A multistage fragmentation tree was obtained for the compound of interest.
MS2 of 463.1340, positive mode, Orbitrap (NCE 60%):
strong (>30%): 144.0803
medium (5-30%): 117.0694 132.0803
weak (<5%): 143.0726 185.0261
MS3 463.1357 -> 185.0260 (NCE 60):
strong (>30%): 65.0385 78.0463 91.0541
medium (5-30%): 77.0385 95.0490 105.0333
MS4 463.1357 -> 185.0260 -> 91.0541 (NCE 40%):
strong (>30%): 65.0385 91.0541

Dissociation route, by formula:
C22H27N2O5S2+ -(C14H18N2O2S)-> C8H9O3S+ -(CH2O3S)-> C7H7+
Precursor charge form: [M+H]+. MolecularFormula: C22H26N2O5S2. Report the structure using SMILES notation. COc1ccc(S(=O)(=O)C2CS(=O)(=O)CC2NCCc2c[nH]c3ccccc23)cc1C.
